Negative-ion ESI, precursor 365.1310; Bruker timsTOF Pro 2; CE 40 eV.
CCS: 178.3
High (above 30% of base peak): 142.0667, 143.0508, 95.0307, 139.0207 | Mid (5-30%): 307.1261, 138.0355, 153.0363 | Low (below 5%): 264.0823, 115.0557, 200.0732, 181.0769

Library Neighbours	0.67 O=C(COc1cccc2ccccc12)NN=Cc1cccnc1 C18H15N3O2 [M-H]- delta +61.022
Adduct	[M-H]-
Candidate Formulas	C21H19FN2O3 (+0.8 ppm), C19H24FO4P (-3.7 ppm), C11H26ClF2N4O3P (-4.5 ppm), C14H24F2N4OS2 (+6.3 ppm); 98 CHNOPSFCl formulas within 10 ppm
Formula	C21H19FN2O3
Fragments	138.0355 C7H5FNO-; 95.0307 C6H4F-
Groups	amide; benzene ring; aryl fluoride
Smiles	O=C(COc1ccc2ccccc2c1)NCCNC(=O)c1ccc(F)cc1
